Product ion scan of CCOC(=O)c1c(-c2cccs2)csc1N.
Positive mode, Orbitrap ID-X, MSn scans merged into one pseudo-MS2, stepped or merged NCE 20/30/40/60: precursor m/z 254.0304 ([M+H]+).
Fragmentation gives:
95.9902:16 [C4H2NS+] | 97.0106:16 | 109.0106:19 [C6H5S+] | 152.9827:39 | 180.9777:24 [C8H5OS2+] | 207.9885:100 [C9H6NOS2+] | 225.9991:64 [C9H8NO2S2+] | 254.0299:31 [C11H12NO2S2+]
